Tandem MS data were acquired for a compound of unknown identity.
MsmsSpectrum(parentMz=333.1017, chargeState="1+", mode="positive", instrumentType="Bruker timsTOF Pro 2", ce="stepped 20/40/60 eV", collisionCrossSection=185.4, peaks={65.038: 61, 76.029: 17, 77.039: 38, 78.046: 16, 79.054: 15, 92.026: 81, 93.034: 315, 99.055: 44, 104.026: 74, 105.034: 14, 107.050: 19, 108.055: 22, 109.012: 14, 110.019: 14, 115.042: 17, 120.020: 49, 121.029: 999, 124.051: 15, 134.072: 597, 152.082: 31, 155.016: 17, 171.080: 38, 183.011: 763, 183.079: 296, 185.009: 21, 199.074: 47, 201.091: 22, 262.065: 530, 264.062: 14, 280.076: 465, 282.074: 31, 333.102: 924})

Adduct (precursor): [M+H]+
Formula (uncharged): C15H16N4O3S
What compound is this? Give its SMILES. CS(=O)(=O)c1ccc(C(=O)Nc2cc(C)nn2CCC#N)cc1
